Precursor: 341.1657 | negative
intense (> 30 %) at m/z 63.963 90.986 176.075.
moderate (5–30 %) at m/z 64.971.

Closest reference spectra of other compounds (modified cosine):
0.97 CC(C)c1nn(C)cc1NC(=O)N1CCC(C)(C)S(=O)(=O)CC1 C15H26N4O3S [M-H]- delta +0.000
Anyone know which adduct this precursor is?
[M-H]-
Candidate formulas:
C15H32ClO4P (+0.9 ppm), C15H26N4O3S (+1.2 ppm), C11H25F2N6O2P (-4.4 ppm); 44 CHNOPSFCl formulas within 10 ppm
Based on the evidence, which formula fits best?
C15H26N4O3S
Assigned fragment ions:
176.075 C7H14NO2S-, 90.986 C2H3O2S-, 64.971 HO2S-, 63.963 O2S-
Annotated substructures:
sulfone; urea; pyrazole
Annotated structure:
CCn1nc(C)c(NC(=O)N2CCC(C)(C)S(=O)(=O)CC2)c1C
Instrument:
Bruker timsTOF Pro 2
Collision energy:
40 eV
CCS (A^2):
194.0
